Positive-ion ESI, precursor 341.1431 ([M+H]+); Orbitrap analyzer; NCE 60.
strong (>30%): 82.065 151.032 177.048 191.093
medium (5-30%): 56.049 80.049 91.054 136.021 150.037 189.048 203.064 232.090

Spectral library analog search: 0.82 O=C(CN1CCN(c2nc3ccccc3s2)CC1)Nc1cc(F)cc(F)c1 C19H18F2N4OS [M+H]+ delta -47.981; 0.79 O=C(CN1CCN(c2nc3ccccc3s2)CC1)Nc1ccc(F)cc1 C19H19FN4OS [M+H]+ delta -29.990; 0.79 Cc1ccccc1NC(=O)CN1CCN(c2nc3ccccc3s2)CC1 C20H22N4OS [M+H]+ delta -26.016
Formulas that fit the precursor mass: C18H20N4OS (+0.1 ppm), C15H27ClFO3P (-3.6 ppm), C16H27Cl2FO2 (-4.1 ppm); 30 CHNOPSFCl formulas within 5 ppm
Suggest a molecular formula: C18H20N4OS
Interpreted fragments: 177.048 C9H9N2S+, 151.032 C7H7N2S+, 82.065 C5H8N+
Which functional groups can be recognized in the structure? tertiary amine; benzene ring; piperazine; thiazole
Proposed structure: c1ccc2sc(N3CCN(Cc4cc(C5CC5)on4)CC3)nc2c1
